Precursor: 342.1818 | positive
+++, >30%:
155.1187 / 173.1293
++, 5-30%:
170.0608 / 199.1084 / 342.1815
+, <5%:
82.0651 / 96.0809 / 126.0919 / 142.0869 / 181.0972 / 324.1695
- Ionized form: [M+H]+
- So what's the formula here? C19H23N3O3
- Formula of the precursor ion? C19H24N3O3+
- What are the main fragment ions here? 324.1695 C19H22N3O2+; 199.1084 C9H15N2O3+; 181.0972 C9H13N2O2+; 173.1293 C8H17N2O2+; 170.0608 C11H8NO+; 155.1187 C8H15N2O+; 96.0809 C6H10N+
- State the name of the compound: 2-[3-hydroxy-1-(5-phenyl-1H-pyrrole-2-carbonyl)piperidin-3-yl]-N-methylacetamide
- Write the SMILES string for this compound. O=C(c1ccc(-c2ccccc2)[nH]1)N1CCCC(O)(CC(=O)NC)C1
- Which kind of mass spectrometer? Bruker timsTOF Pro 2
- Which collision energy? 20 eV
- CCS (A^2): 185.6
